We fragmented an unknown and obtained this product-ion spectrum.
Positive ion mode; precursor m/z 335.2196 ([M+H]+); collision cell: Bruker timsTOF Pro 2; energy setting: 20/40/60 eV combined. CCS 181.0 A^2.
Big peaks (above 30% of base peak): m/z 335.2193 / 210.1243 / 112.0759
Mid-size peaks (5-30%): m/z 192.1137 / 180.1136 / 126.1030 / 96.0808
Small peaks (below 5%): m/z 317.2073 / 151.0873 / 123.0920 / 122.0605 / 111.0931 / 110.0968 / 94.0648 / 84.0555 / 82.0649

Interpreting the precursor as [M+H]+ gives M = 335.2196 - 1.0073, i.e. 334.2123 Da.
Exam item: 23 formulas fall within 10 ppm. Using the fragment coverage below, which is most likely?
C16H26N6O2 +1.8 ppm, 100%
C16H34N2OS2 +3.2 ppm, 80%
C11H27ClN10 +4.4 ppm, 67%
C16H34N2OS2 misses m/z 180.1136; C16H26N6O2 gets it as C9H14N3O+.
Most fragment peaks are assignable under C16H26N6O2, so it is kept (+1.8 ppm, RDBE 7).
Consistent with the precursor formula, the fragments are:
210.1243 C10H16N3O2+, loss of C6H11N3
192.1137 C10H14N3O+, loss of C6H13N3O
180.1136 C9H14N3O+, loss of C7H13N3O
126.1030 C6H12N3+, loss of C10H15N3O2
112.0759 C6H10NO+, loss of C10H17N5O
96.0808 C6H10N+, loss of C10H17N5O2
84.0555 C3H6N3+, loss of C13H21N3O2
Cleavage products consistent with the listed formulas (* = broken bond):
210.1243 *CN1CCCC(O)(Cc2nc(C)no2)C1
192.1137 *CN1CCCC(*)(Cc2nc(C)no2)C1
180.1136 *N1CCCC(*)(Cc2nc(C)no2)C1
126.1030 *c1nnc(C)n1CCC
Pretty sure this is CCCn1c(C)nnc1CN1CCCC(O)(Cc2nc(C)no2)C1 - formula checks out as C16H26N6O2.
